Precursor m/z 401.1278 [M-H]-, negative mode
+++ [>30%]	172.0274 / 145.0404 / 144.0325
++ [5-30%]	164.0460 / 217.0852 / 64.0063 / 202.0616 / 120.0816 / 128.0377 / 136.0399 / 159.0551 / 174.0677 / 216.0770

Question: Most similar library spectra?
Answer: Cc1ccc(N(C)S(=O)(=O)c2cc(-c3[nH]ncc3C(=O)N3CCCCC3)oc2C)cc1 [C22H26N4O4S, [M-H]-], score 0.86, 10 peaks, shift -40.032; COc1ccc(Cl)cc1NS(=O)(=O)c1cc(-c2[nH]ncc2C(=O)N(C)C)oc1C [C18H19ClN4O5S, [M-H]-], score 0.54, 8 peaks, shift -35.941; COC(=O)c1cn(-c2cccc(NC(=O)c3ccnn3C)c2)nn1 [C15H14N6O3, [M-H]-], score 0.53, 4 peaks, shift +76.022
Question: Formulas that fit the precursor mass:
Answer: C12H19FN10O3S (+1.1 ppm), C19H22N4O4S (-2.7 ppm), C10H24FN8O4PS (-3.0 ppm); 79 CHNOPSFCl formulas within 5 ppm
Question: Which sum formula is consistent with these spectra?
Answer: C19H22N4O4S
Question: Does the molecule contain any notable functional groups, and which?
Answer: amide, aniline nitrogen, sulfonamide, benzene ring, furan, pyrazole
Question: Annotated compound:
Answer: 5-{4-[ETHYL(PHENYL)SULFAMOYL]-5-METHYLFURAN-2-YL}-N,N-DIMETHYL-1H-PYRAZOLE-4-CARBOXAMIDE
Question: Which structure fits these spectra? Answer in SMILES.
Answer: CCN(c1ccccc1)S(=O)(=O)c1cc(-c2[nH]ncc2C(=O)N(C)C)oc1C
Question: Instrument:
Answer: Orbitrap ID-X
Question: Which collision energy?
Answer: NCE 60%
